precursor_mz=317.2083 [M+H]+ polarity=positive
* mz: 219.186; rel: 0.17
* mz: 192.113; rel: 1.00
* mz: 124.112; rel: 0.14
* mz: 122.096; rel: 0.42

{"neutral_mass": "316.2012", "formula": "C16H24N6O", "smiles": "n1ncoc1CN1C2CCC1CC(n1cc(C(C)(C)C)nn1)C2", "instrument": "Orbitrap ID-X", "collision_energy": "30% (normalized)"}
